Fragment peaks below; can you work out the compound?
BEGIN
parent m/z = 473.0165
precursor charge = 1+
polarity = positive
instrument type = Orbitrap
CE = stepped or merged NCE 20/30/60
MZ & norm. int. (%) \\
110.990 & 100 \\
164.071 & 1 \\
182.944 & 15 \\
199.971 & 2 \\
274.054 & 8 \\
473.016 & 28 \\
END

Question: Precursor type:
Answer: [M+H]+
Question: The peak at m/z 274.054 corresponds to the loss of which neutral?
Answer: C7H6BrNO
Question: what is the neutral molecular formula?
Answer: C21H17BrN2O4S
Question: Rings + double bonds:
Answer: 14
Question: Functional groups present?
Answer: ester; amide; benzene ring; thiophene; aryl bromide
Question: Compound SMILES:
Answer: c1cc(C(=O)NN=Cc2ccc(OC(=O)c3cccs3)c(OCC)c2)ccc1Br
